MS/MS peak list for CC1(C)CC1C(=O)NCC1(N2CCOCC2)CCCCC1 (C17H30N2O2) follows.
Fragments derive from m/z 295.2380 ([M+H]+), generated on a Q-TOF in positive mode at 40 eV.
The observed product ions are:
mz 79.055 abund 4 C6H7+
mz 88.076 abund 20 C4H10NO+
mz 93.070 abund 3 C7H9+
mz 95.086 abund 40 C7H11+
mz 97.065 abund 100 C6H9O+
mz 112.113 abund 42 C7H14N+
mz 114.092 abund 23 C6H12NO+
mz 208.170 abund 11 C13H22NO+
Collision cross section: 171.0
